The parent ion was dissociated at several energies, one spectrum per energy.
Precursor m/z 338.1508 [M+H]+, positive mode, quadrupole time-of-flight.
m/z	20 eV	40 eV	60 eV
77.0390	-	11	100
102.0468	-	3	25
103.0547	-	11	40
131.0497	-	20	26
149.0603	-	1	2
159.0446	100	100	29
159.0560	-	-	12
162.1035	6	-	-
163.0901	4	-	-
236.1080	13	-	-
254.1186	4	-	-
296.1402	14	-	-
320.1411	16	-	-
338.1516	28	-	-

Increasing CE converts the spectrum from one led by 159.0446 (C10H7O2+) to one led by 77.0390 (C6H5+).
What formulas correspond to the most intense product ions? 320.1411 C19H18N3O2+; 296.1402 C17H18N3O2+; 236.1080 C16H14NO+; 159.0560 C9H7N2O+; 159.0446 C10H7O2+; 131.0497 C9H7O+; 103.0547 C8H7+; 102.0468 C8H6+
Provide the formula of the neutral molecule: C19H19N3O3
Molecular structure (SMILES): Cc1nnc(C23CCC2CCN3C(=O)c2cccc(C#CCO)c2)o1
